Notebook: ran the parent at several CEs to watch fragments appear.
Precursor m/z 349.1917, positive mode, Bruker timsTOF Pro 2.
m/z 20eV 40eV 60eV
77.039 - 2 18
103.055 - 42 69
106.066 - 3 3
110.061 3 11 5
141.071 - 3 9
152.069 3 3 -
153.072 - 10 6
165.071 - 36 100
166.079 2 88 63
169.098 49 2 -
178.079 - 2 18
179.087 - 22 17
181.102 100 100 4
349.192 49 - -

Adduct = [M+H]+
Formula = C22H24N2O2
Smiles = Cc1noc(C)c1CCC(=O)NC(Cc1ccccc1)c1ccccc1
